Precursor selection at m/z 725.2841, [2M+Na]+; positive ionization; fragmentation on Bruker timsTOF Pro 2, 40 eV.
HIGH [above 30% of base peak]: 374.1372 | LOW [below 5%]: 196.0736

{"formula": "C21H21NO4", "smiles": "COc1cccc(C(CC(=O)O)NC(=O)C2C3Cc4ccccc4C32)c1"}
